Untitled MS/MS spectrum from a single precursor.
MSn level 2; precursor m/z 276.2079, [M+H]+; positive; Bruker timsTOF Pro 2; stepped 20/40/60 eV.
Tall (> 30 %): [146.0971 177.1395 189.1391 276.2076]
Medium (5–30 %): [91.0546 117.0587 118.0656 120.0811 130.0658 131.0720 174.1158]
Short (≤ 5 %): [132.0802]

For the [M+H]+ case the neutral comes to 276.2079 - 1.0073 = 275.2006 Da.
Filtering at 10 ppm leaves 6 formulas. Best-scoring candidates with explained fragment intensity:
C13H26FN3O2 -1.0 ppm, 2%
C14H30NO2P -2.9 ppm, 0%
C16H25N3O +3.1 ppm, 91%
C9H22FN9 +8.7 ppm, 72%
Since C16H25N3O explains more fragment intensity than any rival, it was chosen (+3.1 ppm, RDBE 6).
Formulas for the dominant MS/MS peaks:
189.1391 C12H17N2+, loss of C4H9NO
177.1395 C11H17N2+, loss of C5H9NO
174.1158 C11H14N2+, loss of C5H12NO
146.0971 C10H12N+, loss of C6H14N2O
131.0720 C9H9N+, loss of C7H17N2O
118.0656 C8H8N+, loss of C8H18N2O
91.0546 C7H7+, loss of C9H19N3O; benzyl/tropylium
Matched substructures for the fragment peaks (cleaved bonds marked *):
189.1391 *Cc1ccccc1N1CCN(C)CC1
177.1395 *c1ccccc1N1CCN(C)CC1
174.1158 *c1ccccc1N1CCN(C)CC1
91.0546 *Cc1ccccc1*
This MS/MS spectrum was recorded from CCCC(=O)NCc1ccccc1N1CCN(C)CC1, which has the formula C16H25N3O.
